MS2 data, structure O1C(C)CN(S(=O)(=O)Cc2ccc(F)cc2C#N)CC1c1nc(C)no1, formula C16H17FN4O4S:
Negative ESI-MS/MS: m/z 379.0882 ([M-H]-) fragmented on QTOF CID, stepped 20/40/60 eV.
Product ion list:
125.035   437 <C5H5N2O2->, 133.033   37 <C5H9O2S->, 134.041   227 <C8H5FN->, 148.994   88, 196.995   38, 242.074   38, 253.046   999 <C11H10FN2O2S->, 379.089   264 <C16H16FN4O4S->
Ion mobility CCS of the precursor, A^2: 187.9
